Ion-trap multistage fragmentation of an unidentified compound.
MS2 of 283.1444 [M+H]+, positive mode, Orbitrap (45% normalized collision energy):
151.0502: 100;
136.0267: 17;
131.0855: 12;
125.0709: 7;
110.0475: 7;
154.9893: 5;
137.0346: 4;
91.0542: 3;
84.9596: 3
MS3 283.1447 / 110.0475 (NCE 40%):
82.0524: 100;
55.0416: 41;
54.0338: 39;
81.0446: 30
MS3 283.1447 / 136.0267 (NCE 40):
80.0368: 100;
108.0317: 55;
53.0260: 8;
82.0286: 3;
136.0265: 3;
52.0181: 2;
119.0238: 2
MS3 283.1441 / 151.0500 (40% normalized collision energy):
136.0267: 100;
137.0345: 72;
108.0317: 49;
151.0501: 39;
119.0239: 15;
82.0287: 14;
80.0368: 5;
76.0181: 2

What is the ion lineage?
C17H19N2O2+, minus C12H13O gives C5H6N2O+
C17H19N2O2+, minus C11H15 gives C6H4N2O2+
C17H19N2O2+, minus C10H12 gives C7H7N2O2+
Elemental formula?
C17H18N2O2
Annotated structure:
COc1ccc(NC(=O)C(c2ccccc2)C2CC2)cn1
